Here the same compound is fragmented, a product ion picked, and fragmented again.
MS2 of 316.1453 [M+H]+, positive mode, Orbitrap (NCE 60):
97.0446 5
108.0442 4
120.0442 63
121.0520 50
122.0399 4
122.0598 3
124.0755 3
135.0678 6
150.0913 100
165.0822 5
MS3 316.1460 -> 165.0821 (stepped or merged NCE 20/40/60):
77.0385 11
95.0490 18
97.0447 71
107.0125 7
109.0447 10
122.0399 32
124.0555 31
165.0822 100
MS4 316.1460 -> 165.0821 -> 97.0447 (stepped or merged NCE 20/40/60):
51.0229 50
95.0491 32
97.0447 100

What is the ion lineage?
C17H19FN3O2+ -(C8H9NO2)-> C9H10FN2+ -(C3H4N2)-> C6H6F+
{"formula": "C17H18FN3O2", "smiles": "COc1ccccc1NC(C)C(=O)NN=Cc1ccc(F)cc1"}
